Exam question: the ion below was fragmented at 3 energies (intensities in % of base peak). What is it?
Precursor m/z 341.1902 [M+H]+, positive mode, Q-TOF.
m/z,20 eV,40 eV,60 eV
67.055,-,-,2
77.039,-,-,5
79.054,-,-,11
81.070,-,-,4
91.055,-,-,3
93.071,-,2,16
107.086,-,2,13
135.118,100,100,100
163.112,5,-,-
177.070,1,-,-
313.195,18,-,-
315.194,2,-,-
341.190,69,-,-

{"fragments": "313.195 C16H29N2O2S+; 135.118 C10H15+; 107.086 C8H11+; 93.071 C7H9+; 79.054 C6H7+", "formula": "C17H28N2O3S", "smiles": "CS(=O)(=O)N1CCCN(C(=O)C23CC4CC(CC(C4)C2)C3)CC1", "name": "1-(adamantane-1-carbonyl)-4-methanesulfonyl-1,4-diazepane"}
